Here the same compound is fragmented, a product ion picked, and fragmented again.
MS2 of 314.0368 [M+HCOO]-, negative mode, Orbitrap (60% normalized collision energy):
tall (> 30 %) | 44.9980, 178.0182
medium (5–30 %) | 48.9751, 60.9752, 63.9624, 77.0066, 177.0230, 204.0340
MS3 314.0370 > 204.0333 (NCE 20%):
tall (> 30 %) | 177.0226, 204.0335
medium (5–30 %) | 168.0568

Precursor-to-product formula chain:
C12H13ClN3O3S- -(C2H6O3S)-> C10H7ClN3-
1. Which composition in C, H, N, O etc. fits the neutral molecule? C11H12ClN3OS
2. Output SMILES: C[S+]([O-])CCNc1ccc2cc(Cl)cnc2n1
